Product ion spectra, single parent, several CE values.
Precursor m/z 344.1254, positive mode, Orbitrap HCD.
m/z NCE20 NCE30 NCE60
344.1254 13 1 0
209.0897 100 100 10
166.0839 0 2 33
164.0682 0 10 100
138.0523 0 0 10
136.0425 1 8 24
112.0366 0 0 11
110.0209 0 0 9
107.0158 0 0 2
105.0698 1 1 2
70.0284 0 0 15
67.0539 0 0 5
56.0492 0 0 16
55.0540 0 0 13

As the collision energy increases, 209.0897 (C8H12F3N2O+) gives way to 164.0682 (C7H9F3N+) as the dominant ion.
What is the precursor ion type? [M+H]+
Fragmentation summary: 209.0897 C8H12F3N2O+; 166.0839 C7H11F3N+; 164.0682 C7H9F3N+; 138.0523 C5H7F3N+; 136.0425 C4H10NO2S+; 112.0366 C3H5F3N+; 70.0284 C3H4NO+; 56.0492 C3H6N+
Which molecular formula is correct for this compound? C12H20F3N3O3S
Which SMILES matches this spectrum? O=C(NCC1CCN(CC(F)(F)F)C1)N1CCS(=O)(=O)CC1
